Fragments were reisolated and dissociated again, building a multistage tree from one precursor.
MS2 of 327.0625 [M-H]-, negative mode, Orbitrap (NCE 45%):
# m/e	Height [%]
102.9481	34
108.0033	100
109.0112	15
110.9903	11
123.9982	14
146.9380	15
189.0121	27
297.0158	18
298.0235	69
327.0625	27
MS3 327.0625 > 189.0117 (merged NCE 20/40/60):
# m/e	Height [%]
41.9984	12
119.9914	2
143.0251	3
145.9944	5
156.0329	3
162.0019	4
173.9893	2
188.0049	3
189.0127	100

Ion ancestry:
C17H15N2OS2- -(C8H10S)-> C9H5N2OS-
Question: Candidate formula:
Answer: C17H16N2OS2
Question: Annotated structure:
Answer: CCSc1cccc(C(=O)Nc2ccc3nc(C)sc3c2)c1
